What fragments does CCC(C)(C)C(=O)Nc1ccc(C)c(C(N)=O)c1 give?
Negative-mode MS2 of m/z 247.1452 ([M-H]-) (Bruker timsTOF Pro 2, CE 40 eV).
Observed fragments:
106.066 | 0.241 / 114.092 | 0.400
132.045 | 0.138 / 149.071 | 1.000
159.072 | 0.033 / 204.142 | 0.372
217.096 | 0.138 / 247.146 | 0.974
Ion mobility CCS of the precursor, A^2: 164.1
